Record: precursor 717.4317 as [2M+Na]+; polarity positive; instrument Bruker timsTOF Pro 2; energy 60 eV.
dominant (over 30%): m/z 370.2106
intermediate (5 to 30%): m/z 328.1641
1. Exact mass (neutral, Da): 347.2209
2. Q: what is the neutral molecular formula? C19H29N3O3
3. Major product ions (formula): 370.2106 C19H29N3NaO3+; 328.1641 C16H23N3NaO3+
4. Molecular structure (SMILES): COC1CC(C(=O)N(Cc2ccnc(OC(C)C)c2)C2CC2)N(C)C1
5. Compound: (2S,4S)-N-cyclopropyl-4-methoxy-1-methyl-N-{[2-(propan-2-yloxy)pyridin-4-yl]methyl}pyrrolidine-2-carboxamide
